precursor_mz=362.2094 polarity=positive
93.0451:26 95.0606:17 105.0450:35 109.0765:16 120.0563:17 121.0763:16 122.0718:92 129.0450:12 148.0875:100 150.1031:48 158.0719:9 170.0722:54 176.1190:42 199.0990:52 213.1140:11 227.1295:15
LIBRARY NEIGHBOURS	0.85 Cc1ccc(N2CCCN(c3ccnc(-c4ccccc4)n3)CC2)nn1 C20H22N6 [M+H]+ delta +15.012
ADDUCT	[M+H]+
NEUTRAL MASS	361.2015
CANDIDATE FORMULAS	C20H23N7 (+1.7 ppm), C12H24F5N7 (+2.2 ppm), C19H30F3NS (-8.3 ppm); 38 CHNOPSFCl formulas within 10 ppm
FORMULA	C20H23N7
FRAGMENTS	199.0990 C11H11N4+, 170.0722 C10H8N3+, 150.1031 C8H12N3+, 148.0875 C8H10N3+, 122.0718 C6H8N3+
SMILES	Cc1ccc(N2CCCN(c3cc(C)nc(-c4ccccn4)n3)CC2)nn1
INSTRUMENT	Bruker timsTOF Pro 2
COLLISION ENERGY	60 eV
CCS	179.8
